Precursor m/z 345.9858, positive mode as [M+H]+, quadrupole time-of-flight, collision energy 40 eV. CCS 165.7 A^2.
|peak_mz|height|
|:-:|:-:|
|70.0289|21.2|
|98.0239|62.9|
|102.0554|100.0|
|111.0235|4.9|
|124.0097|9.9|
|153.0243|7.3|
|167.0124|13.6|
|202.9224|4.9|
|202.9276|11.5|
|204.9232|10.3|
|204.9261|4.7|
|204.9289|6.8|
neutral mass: 344.9783
precursor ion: C11H13BrN3O3S+
fragments: 102.0554 C4H8NO2+, 98.0239 C4H4NO2+, 70.0289 C3H4NO+
formula: C11H12BrN3O3S
rdbe: 7
groups: carbamate; thiophene; aryl bromide
smiles: CCOC(=O)NCCc1nc(-c2cc(Br)cs2)no1
